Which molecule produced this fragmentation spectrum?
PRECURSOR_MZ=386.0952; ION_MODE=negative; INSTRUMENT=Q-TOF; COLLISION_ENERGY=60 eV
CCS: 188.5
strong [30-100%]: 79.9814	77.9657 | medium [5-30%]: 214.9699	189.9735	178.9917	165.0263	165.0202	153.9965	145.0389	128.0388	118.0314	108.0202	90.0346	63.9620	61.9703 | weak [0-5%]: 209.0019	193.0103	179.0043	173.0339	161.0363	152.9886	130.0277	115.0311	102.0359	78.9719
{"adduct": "[M-H]-", "formula": "C16H22ClN3O4S", "name": "2-[(4-chloro-3-sulfamoylphenyl)formamido]-N-cyclohexyl-N-methylacetamide", "smiles": "CN(C(=O)CNC(=O)c1ccc(Cl)c(S(N)(=O)=O)c1)C1CCCCC1"}
